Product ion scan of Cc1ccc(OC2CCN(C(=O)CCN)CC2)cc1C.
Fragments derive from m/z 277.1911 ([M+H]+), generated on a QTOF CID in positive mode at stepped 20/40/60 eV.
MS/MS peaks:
-----
	84.0808:0.443
	105.0701:0.097
	126.0917:0.068
	135.0811:0.106
	138.0921:0.082
	161.0965:0.072
	204.1026:0.064
	206.1546:0.252
	230.1541:0.066
	248.1652:0.072
	260.1651:1.000
	277.1915:0.819
-----
CCS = 176.3
